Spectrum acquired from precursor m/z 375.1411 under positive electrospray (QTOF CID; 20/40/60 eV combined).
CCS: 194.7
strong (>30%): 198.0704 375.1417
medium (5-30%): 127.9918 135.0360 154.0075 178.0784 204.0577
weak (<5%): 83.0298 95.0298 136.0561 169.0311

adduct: [M+H]+
formula: C17H19FN6OS
name: 1-(4-fluorophenyl)-5-methyl-N-[5-(pentan-3-yl)-1,3,4-thiadiazol-2-yl]-1H-1,2,4-triazole-3-carboxamide
smiles: CCC(CC)c1nnc(NC(=O)c2nc(C)n(-c3ccc(F)cc3)n2)s1
